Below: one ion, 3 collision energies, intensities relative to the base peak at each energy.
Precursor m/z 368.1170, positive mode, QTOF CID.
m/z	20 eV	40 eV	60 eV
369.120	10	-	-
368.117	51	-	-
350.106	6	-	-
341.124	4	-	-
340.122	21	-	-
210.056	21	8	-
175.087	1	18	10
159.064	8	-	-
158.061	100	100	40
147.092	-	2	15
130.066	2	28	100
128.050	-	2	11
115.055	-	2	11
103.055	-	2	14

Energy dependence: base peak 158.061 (C10H8NO+) at low CE -> 130.066 (C9H8N+) at high CE.
adduct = [M+H]+
formula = C20H18ClN3O2
smiles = O=C1NCCN(Cc2cc3ccccc3[nH]c2=O)C1c1ccccc1Cl
